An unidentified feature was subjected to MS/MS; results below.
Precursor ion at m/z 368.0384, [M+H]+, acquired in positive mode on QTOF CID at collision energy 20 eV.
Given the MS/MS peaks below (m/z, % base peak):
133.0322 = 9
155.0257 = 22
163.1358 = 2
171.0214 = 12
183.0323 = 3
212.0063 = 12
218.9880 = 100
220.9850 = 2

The [M+H]+ assignment implies a neutral mass of 368.0384 - 1.0073 = 367.0311 Da.
Formula: C13H18ClNO5S2, -1.0 ppm, RDBE 5 (one of 148 candidates at 10 ppm).
Peak-by-peak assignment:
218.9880 C8H8ClO3S+, loss of C5H11NO2S
212.0063 C5H10NO4S2+, loss of C8H9ClO
155.0257 C8H8ClO+, loss of C5H11NO4S2
133.0322 C5H9O2S+, loss of C8H10ClNO3S
Q: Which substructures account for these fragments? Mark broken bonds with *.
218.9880 *S(=O)(=O)c1cc(Cl)c(OC)cc1C
212.0063 *S(=O)(=O)NCC1(S(C)(=O)=O)CC1
155.0257 *c1cc(Cl)c(OC)cc1C
133.0322 *CC1(S(C)(=O)=O)CC1
Structure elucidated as COc1cc(C)c(S(=O)(=O)NCC2(S(C)(=O)=O)CC2)cc1Cl; its formula is C13H18ClNO5S2.
